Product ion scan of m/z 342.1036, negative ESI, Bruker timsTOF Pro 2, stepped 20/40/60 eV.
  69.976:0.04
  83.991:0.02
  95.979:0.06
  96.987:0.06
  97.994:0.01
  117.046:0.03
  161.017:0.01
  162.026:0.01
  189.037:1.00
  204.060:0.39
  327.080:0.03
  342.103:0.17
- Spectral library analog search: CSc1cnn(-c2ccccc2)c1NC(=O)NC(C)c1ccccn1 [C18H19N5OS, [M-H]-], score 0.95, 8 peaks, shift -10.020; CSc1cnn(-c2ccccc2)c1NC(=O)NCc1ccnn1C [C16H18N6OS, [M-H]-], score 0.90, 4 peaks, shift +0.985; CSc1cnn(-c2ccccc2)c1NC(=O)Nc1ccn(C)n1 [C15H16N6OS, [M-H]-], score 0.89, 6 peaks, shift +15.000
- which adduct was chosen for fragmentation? [M-H]-
- Candidate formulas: C11H20F2N3O5P (0.0 ppm), C16H17N5O2S (+1.7 ppm), C11H18ClN9S (+4.2 ppm), C13H19Cl2N7 (+8.7 ppm); 71 CHNOPSFCl formulas within 10 ppm
- What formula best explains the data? C16H17N5O2S
- Major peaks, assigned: 204.060 C10H10N3S-
- Write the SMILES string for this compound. CSc1cnn(-c2ccccc2)c1NC(=O)NCc1ncoc1C
